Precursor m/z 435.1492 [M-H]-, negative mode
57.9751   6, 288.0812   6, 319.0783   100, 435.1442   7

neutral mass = 436.1569
formula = C23H24N4O3S
fragments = 57.9751 CNS-
groups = amide; methoxy; thioether; benzene ring; indole; pyrimidine
smiles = COCCNC(=O)CSc1nc2c([nH]c3ccccc32)c(=O)n1-c1cccc(C)c1C
instrument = Orbitrap ID-X
collision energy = NCE 30%
